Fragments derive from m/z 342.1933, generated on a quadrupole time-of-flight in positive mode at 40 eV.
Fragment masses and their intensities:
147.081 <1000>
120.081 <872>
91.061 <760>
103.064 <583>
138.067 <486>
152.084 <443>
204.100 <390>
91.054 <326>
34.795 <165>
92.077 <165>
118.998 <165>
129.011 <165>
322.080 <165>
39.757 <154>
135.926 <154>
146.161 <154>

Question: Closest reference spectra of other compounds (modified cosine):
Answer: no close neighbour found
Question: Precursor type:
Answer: [M+H]+
Question: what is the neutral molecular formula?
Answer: C18H23N5O2
Question: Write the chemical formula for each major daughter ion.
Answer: 138.067 C6H8N3O+, 120.081 C8H10N+, 91.054 C7H7+
Question: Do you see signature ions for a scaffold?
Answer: 120.081 = phenylalanine immonium; 91.054 = benzyl/tropylium
Question: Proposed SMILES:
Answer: Cc1cc(NC(=O)NC(Cc2ccccc2)C(=O)NC2CC2)n(C)n1
